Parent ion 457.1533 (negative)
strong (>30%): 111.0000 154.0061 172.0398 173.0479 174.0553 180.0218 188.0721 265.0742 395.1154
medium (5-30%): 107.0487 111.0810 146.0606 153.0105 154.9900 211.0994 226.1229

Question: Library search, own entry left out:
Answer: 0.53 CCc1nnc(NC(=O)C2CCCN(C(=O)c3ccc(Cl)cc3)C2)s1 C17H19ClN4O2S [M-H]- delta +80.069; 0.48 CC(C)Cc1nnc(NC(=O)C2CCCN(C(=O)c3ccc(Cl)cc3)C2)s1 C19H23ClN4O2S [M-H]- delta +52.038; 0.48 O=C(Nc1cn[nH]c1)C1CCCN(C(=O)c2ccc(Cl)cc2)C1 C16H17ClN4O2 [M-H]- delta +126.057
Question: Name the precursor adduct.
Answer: [M+HCOO]-
Question: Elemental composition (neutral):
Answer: C23H25ClN2O3
Question: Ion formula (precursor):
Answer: C24H26ClN2O5-
Question: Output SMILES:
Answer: COc1cccc(C2(NC(=O)C3CCCN(C(=O)c4ccc(Cl)cc4)C3)CC2)c1
Question: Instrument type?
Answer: Bruker timsTOF Pro 2
Question: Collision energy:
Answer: 60 eV
Question: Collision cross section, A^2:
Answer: 205.8
